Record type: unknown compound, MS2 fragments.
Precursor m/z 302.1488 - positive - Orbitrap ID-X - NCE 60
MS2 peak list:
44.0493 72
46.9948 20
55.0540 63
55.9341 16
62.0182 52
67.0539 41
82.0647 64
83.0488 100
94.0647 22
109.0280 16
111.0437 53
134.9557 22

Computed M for [M+H]+: 302.1488 - 1.0073 = 301.1415
Accurate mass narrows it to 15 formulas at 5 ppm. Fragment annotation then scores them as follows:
C10H20N7O2P -0.3 ppm, 80%
C9H16FN9O2 +1.4 ppm, 80%
C16H19N3O3 -3.7 ppm, 80%
Result: C16H19N3O3 (-3.7 ppm, RDBE 9). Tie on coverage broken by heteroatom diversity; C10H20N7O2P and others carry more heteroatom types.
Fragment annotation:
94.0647 C6H8N+, loss of C10H12N2O3
83.0488 C5H7O+, loss of C11H13N3O2
82.0647 C5H8N+, loss of C11H12N2O3
67.0539 C5H7+, loss of C11H13N3O3
55.0540 C4H7+, loss of C12H13N3O3
44.0493 C2H6N+, loss of C14H14N2O3
We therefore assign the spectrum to CCOc1ccc(-c2noc(C34CNCC3COC4)n2)cc1, a compound of formula C16H19N3O3.
